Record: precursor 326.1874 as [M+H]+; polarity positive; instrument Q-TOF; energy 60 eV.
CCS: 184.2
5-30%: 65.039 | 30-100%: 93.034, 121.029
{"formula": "C19H23N3O2", "fragments": "121.029 C7H5O2+; 93.034 C6H5O+; 65.039 C5H5+", "smiles": "[nH]1nccc1C1CCCN(C(=O)c2ccc(OCC3CC3)cc2)C1"}
